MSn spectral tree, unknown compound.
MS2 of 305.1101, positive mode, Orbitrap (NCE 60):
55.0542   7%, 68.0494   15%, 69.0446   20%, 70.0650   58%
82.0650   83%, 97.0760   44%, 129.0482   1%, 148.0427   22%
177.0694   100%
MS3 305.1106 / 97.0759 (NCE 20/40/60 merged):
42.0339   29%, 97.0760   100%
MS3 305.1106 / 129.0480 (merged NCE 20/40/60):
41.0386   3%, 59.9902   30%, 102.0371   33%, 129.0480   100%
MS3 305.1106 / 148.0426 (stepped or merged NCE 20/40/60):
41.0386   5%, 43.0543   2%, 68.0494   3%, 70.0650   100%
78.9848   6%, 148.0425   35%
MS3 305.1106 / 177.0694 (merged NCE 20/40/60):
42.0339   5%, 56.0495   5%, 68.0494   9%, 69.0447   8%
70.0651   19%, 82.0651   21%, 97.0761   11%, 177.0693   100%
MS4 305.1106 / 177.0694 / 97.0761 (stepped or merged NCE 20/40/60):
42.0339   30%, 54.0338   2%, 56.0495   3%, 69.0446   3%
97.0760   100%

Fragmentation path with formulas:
C11H21N4O2S2+, minus C6H12N2O2S2 gives C5H9N2+
C11H21N4O2S2+, minus C6H12N2O2S gives C5H9N2S+
C11H21N4O2S2+, minus C6H11N3S gives C5H10NO2S+
C11H21N4O2S2+, minus C5H8N2S gives C6H13N2O2S+, minus CH4O2S gives C5H9N2+
Question: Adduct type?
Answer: [M+H]+
Question: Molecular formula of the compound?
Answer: C11H20N4O2S2
Question: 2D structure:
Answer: CC(C)c1nsc(CN2CCC(NS(C)(=O)=O)C2)n1
